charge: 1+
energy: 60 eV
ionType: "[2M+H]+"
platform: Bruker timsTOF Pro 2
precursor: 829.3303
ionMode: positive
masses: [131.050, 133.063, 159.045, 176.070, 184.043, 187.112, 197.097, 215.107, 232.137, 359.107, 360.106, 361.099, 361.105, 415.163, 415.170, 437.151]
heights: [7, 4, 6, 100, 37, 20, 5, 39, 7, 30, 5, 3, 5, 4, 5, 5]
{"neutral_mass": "414.1613", "formula": "C22H26N2O4S", "fragments": "215.107 C14H15O2+, 184.043 C8H10NO2S+, 176.070 C10H10NO2+", "smiles": "c1c(C(C)NC(=O)C2CC23CC(C)(C)Oc2ccccc23)cccc1S(N)(=O)=O"}
